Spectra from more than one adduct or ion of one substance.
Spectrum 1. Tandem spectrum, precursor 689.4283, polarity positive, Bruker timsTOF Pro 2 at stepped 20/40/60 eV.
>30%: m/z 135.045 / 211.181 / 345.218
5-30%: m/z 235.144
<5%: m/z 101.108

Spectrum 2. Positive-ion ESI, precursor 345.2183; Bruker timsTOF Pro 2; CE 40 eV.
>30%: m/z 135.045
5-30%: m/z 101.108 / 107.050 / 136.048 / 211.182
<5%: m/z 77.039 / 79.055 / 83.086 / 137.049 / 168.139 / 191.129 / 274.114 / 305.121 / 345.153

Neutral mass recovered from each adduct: 344.2105 from 689.4283 as [2M+H]+; 344.2110 from 345.2183 as [M+H]+.
Q: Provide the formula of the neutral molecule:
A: C20H28N2O3
Q: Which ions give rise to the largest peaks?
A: from the [2M+H]+ precursor, 345.218 C20H29N2O3+; 235.144 C13H19N2O2+; 211.181 C12H23N2O+; 135.045 C8H7O2+; 101.108 C5H13N2+
Q: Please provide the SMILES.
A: Cc1cc(C(=O)N2CCCN(C(=O)CC3CCCC3)CC2)ccc1O
